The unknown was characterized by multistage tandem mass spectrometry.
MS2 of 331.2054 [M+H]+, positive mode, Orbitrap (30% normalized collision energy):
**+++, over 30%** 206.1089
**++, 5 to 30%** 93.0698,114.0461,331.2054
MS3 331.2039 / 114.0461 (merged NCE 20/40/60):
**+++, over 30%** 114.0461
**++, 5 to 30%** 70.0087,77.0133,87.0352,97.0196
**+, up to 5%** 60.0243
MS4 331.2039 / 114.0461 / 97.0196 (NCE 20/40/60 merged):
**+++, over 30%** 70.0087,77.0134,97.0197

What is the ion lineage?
C17H24FN6+, minus C13H19N3 gives C4H5FN3+, minus H3N gives C4H2FN2+
1. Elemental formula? C17H23FN6
2. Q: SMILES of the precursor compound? N1(c2ncncc2F)C2CCC1CC(n1cc(C(C)(C)C)nn1)C2
